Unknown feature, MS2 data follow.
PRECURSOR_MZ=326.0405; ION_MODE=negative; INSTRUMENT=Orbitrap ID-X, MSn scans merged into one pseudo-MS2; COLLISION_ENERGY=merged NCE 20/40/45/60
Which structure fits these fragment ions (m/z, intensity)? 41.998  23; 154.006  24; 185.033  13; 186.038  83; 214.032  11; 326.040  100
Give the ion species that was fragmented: [M-H]-
Anyone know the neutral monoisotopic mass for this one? 327.0485
Which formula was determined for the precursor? C18H13ClNOS-
Exercise: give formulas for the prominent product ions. 186.038 C11H8NS-; 154.006 C7H5ClNO-; 41.998 CNO-
What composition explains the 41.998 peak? CNO-
The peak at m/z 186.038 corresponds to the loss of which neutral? C7H5ClO
Which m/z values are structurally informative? 41.998 = cyanate
Chemical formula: C18H14ClNOS
How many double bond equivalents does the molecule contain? 12
Groups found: amide, benzene ring, thiophene, aryl chloride
Inferred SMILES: O=C(NCc1ccccc1-c1ccsc1)c1cccc(Cl)c1
